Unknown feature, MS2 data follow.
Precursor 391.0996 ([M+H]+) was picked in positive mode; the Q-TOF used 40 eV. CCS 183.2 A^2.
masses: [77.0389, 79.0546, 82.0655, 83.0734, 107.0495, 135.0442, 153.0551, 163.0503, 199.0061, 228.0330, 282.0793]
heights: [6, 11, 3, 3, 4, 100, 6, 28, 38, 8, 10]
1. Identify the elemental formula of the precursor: C15H23N2O6S2+
2. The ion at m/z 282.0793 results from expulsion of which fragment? C2H7NO2S
3. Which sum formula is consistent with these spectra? C15H22N2O6S2
4. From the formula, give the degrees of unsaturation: 6
5. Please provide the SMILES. C1CCN(S(=O)(=O)c2ccc(C(=O)O)c(C)c2)CC1S(=O)(=O)N(C)C
